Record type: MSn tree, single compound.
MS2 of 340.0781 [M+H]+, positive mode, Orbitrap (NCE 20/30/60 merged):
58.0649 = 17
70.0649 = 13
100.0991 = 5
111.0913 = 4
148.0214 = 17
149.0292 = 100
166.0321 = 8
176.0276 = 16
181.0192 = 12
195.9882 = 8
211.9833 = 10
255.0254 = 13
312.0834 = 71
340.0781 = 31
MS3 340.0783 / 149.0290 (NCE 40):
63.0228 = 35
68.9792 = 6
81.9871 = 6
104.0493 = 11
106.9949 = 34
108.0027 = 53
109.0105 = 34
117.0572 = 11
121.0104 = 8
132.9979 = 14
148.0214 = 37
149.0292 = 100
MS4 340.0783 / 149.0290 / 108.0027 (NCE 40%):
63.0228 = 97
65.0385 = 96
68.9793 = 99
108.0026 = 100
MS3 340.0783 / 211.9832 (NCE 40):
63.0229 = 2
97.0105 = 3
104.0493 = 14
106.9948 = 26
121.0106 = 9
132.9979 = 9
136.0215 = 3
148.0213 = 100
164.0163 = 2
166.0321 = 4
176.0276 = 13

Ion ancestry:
C14H18N3O3S2+, minus C6H11N2O3S gives C8H7NS+, minus C2H3N gives C6H4S+
C14H18N3O3S2+, minus C6H12N2O gives C8H6NO2S2+
Q: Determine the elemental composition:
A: C14H17N3O3S2
Q: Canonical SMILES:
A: CCC1C(=O)NCCN1S(=O)(=O)c1ccc2nc(C)sc2c1
